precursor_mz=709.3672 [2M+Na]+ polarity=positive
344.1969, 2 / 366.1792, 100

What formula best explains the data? C19H25N3O3. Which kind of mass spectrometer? Bruker timsTOF Pro 2. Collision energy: 20 eV. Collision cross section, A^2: 270.2.
